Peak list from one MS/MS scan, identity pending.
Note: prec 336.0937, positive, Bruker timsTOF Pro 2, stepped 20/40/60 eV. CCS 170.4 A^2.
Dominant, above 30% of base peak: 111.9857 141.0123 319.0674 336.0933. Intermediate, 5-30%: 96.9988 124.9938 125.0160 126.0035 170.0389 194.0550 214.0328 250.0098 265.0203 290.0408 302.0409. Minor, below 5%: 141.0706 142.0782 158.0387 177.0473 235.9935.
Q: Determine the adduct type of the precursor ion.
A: [M+H]+
Q: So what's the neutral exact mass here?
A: 335.0859
Q: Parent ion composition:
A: C16H19ClN3OS+
Q: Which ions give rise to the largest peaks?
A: 319.0674 C16H16ClN2OS+; 302.0409 C16H13ClNOS+; 141.0123 C5H5N2OS+; 125.0160 C7H6Cl+; 111.9857 C4H2NOS+
Q: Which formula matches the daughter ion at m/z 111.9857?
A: C4H2NOS+
Q: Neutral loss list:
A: H3N (ammonia) to 319.0674
Q: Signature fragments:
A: 125.0160 = chlorobenzyl
Q: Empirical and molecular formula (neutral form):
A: C16H18ClN3OS
Q: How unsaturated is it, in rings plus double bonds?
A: 9
Q: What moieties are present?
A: amide; primary amine; benzene ring; pyrrolidine; thiazole; aryl chloride
Q: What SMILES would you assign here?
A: NCc1nc(C(=O)N2CCCC2Cc2ccccc2Cl)cs1
